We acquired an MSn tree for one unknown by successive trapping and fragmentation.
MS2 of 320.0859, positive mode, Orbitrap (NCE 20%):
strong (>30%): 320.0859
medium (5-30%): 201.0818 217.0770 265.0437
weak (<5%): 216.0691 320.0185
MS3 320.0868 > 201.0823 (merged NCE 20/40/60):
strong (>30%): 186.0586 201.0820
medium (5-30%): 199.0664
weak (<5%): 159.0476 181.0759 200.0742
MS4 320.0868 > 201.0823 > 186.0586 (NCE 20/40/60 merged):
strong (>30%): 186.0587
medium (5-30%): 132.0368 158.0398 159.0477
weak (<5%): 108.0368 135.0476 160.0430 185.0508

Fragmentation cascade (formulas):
C15H15FN3O2S+ -(C3H5NO2S)-> C12H10FN2+ -(CH3)-> C11H7FN2+
Adduct: [M+H]+
Formula: C15H14FN3O2S
Smiles: CCC1=NS(=O)(=O)c2cccnc2N1c1ccc(F)c(C)c1
Name: 3-ETHYL-4-(4-FLUORO-3-METHYLPHENYL)-4H-PYRIDO[2,3-E][1,2,4]THIADIAZINE 1,1-DIOXIDE
